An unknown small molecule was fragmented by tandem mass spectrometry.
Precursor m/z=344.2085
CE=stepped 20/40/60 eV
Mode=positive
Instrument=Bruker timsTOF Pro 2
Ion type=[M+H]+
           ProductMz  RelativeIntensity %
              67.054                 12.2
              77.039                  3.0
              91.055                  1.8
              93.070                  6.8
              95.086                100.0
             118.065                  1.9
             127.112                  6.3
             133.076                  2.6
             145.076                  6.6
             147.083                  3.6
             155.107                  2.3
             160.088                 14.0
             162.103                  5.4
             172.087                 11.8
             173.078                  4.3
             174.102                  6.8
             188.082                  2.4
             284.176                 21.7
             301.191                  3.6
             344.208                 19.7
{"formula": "C18H25N5O2", "smiles": "COCCC1(C(=O)Nc2ccc(C)c(-n3nnnc3C)c2)CCCC1", "name": "1-(2-methoxyethyl)-N-[4-methyl-3-(5-methyl-1H-1,2,3,4-tetrazol-1-yl)phenyl]cyclopentane-1-carboxamide"}
